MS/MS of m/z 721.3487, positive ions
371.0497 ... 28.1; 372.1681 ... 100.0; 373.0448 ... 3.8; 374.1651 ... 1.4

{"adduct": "[2M+Na]+", "neutral_mass": "349.1790", "formula": "C21H23N3O2", "fragments": "372.1681 C21H23N3NaO2+", "instrument": "Bruker timsTOF Pro 2", "collision_energy": "20 eV", "ccs": "256.0"}
